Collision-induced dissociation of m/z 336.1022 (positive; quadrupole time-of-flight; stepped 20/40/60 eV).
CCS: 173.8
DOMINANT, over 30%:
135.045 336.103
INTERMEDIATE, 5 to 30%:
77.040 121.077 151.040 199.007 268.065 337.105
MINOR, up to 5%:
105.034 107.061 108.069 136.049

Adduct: [M+H]+
Formula: C15H17N3O4S
Smiles: Cc1cc2c(cc1S(=O)(=O)N1CCCC1c1ncc[nH]1)OCO2
